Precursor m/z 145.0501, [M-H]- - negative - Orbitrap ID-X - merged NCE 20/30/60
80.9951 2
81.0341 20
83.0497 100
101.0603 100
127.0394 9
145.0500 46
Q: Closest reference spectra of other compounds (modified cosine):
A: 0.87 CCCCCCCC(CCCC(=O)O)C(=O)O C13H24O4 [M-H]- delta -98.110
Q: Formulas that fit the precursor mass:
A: C6H10O4 (-3.6 ppm)
Q: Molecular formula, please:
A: C6H10O4
Q: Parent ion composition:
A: C6H9O4-
Q: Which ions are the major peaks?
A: 127.0394 C6H7O3-, 101.0603 C5H9O2-, 83.0497 C5H7O-, 81.0341 C5H5O-
Q: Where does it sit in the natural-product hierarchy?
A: Fatty acids > Fatty Acids and Conjugates > Dicarboxylic acids
Q: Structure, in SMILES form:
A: O=C(O)CCCCC(=O)O
Q: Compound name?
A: adipic acid
Q: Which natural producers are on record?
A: Homo sapiens, Arabidopsis thaliana
